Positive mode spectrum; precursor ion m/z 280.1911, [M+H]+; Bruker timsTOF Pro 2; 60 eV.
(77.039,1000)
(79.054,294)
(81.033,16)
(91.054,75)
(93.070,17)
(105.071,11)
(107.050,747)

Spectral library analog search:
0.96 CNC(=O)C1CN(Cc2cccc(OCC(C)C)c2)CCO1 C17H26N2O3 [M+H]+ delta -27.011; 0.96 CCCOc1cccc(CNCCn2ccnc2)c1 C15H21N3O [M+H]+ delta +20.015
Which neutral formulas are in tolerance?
C16H25NO3 (+1.4 ppm), C14H27F2NS (+2.1 ppm), C10H26N5O2P (+5.1 ppm), C9H22FN7O2 (+6.9 ppm); 8 CHNOPSFCl formulas within 10 ppm
What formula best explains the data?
C16H25NO3
Characteristic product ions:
91.054 = benzyl/tropylium; 77.039 = phenyl
Q: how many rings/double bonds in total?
5
Assigned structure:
CC(C)COc1cccc(CNC(C(=O)O)C(C)C)c1
